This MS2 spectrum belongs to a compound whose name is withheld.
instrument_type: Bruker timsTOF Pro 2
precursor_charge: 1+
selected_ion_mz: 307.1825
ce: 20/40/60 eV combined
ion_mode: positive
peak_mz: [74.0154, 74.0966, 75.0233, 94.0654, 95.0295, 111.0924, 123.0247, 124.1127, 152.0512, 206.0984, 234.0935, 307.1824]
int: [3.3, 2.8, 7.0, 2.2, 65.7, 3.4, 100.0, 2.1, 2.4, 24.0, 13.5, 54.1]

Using [M+H]+, the arithmetic 307.1825 - 1.0073 gives 306.1752 Da for M.
The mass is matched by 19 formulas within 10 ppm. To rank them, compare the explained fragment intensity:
C17H23FN2O2 +2.8 ppm, 100%
C20H22N2O +6.6 ppm, 71%
C10H20F2N8O +7.9 ppm, 52%
C12H26N4O3S +8.7 ppm, 50%
C10H23FN8S +0.6 ppm, 41%
Alternative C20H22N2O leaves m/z 95.0295 unexplained; C17H23FN2O2 annotates it as C6H4F+.
Chosen: C17H23FN2O2. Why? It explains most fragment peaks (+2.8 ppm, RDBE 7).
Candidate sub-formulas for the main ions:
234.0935 C13H13FNO2+, loss of C4H11N
206.0984 C12H13FNO+, loss of C5H11NO
123.0247 C7H4FO+, loss of C10H20N2O
111.0924 C6H11N2+, loss of C11H13FO2
95.0295 C6H4F+, loss of C11H20N2O2
75.0233 C6H3+, loss of C11H21FN2O2
74.0154 C6H2+, loss of C11H22FN2O2
Fragment-to-structure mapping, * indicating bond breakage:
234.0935 *C(=O)C1CCN(C(=O)c2cccc(F)c2)CC1
206.0984 *C1CCN(C(=O)c2cccc(F)c2)CC1
123.0247 *C(=O)c1cccc(F)c1
95.0295 *c1cccc(F)c1
Final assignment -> 1-(3-fluorobenzoyl)-N-(2-methylpropyl)piperidine-4-carboxamide, C17H23FN2O2, CC(C)CNC(=O)C1CCN(C(=O)c2cccc(F)c2)CC1
